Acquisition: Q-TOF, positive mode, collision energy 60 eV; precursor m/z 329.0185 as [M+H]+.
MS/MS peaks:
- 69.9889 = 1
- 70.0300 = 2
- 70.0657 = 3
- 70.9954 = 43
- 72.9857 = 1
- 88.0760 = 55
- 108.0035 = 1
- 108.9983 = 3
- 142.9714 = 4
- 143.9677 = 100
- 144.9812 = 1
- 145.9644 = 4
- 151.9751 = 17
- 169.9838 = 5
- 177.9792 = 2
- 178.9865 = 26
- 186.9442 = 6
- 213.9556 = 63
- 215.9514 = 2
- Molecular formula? C13H13ClN2O2S2
- Structure, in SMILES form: O=C(Cc1csc(-c2ccc(Cl)s2)n1)N1CCOCC1
